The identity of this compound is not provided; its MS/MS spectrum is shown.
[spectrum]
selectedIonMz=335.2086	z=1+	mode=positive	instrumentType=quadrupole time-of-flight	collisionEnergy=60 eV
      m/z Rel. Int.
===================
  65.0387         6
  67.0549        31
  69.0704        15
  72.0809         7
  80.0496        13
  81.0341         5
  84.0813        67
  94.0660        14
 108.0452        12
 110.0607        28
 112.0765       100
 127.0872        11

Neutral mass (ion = [M+H]+): 335.2086 - 1.0073 = 334.2013 Da.
Mass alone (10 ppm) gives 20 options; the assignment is C17H26N4O3, error +2.5 ppm, RDBE 7.
Annotated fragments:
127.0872 C6H11N2O+, loss of C11H16N2O2
112.0765 C6H10NO+, loss of C11H17N3O2
110.0607 C6H8NO+, loss of C11H19N3O2
108.0452 C6H6NO+, loss of C11H21N3O2
94.0660 C6H8N+, loss of C11H19N3O3
84.0813 C5H10N+, loss of C12H17N3O3; tetrahydropyridinium (piperidine type)
80.0496 C5H6N+, loss of C12H21N3O3
69.0704 C5H9+, loss of C12H18N4O3
67.0549 C5H7+, loss of C12H20N4O3
All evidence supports C17H26N4O3 with the connectivity NC(=O)C1CCN(C(=O)NCC(c2ccco2)N2CCCC2)CC1.
